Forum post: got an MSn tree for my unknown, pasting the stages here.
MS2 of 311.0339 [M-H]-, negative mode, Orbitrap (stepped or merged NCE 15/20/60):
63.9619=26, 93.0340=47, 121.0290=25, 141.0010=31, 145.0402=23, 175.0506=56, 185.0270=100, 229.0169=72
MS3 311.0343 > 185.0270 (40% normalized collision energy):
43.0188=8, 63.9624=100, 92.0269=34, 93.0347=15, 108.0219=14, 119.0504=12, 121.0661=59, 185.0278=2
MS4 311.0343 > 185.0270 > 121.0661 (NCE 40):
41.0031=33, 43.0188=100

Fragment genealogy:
C12H11N2O6S- -(C4H2N2O3)-> C8H9O3S- -(O2S)-> C8H9O-
1. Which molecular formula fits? C12H12N2O6S
2. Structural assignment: CCOc1ccc(S(=O)(=O)Nc2cnoc2)cc1C(=O)O
